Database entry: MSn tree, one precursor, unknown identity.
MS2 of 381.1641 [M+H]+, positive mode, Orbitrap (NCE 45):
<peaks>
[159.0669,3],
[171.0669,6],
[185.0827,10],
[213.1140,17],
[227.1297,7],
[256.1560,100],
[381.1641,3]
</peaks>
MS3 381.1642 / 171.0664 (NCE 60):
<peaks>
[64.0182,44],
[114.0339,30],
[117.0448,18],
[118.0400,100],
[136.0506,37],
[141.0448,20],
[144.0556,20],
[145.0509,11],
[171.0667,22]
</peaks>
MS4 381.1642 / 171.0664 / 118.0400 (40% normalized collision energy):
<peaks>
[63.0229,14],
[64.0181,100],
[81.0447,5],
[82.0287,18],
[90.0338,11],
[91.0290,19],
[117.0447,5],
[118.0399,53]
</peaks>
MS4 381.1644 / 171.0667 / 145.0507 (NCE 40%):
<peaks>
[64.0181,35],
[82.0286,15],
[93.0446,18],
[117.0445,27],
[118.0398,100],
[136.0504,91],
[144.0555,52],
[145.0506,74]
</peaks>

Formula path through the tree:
C17H20F3N6O+, minus C8H13F3N2O gives C9H7N4+, minus C3H3N gives C6H4N3+
C17H20F3N6O+, minus C8H13F3N2O gives C9H7N4+, minus C2H2 gives C7H5N4+
{"formula": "C17H19F3N6O", "smiles": "CCC1CN(C(=O)NCC(F)(F)F)CC1c1cnc2cnc3[nH]ccc3n12", "name": "Upadacitinib"}
